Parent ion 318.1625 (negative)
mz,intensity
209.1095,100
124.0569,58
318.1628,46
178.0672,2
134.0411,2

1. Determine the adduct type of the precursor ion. [M-H]-
2. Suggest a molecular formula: C17H22FN3O2
3. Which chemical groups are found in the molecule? amide; tertiary amine; benzene ring; aryl fluoride
4. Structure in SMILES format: Cc1ccc(F)cc1NC(=O)C(C)N(C)Cc1c(C)noc1C
5. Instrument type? Bruker timsTOF Pro 2
6. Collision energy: stepped 20/40/60 eV
7. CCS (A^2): 176.7
